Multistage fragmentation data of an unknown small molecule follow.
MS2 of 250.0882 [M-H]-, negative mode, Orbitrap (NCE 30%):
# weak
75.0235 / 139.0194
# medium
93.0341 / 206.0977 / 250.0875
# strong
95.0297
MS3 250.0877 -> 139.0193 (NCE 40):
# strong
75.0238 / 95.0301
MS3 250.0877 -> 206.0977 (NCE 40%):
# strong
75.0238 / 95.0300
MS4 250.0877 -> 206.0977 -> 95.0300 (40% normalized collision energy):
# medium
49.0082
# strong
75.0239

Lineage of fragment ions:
C13H13FNO3- -(CO2)-> C12H13FNO- -(C6H9NO)-> C6H4F-
formula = C13H14FNO3
smiles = O=C(O)C1CCCN(C(=O)c2ccccc2F)C1
